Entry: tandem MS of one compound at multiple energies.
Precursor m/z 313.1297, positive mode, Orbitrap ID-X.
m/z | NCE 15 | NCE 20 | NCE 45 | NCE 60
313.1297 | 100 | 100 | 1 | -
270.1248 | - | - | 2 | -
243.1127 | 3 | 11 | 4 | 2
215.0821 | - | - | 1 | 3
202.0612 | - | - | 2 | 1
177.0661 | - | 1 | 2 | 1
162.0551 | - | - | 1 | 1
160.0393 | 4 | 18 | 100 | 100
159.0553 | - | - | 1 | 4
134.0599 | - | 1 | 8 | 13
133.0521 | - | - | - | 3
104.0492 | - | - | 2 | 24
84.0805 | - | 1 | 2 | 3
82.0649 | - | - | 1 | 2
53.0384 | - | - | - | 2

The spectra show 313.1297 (C16H17N4O3+) as the strongest signal at low energy, with 160.0393 (C9H6NO2+) taking its place at high energy.
1. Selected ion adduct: [M+H]+
2. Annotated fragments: 243.1127 C14H15N2O2+, 160.0393 C9H6NO2+, 134.0599 C8H8NO+, 104.0492 C7H6N+
3. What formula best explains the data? C16H16N4O3
4. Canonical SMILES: c12ccc(C)nc1cc(C(=O)N1CCCCC1c1ncon1)o2
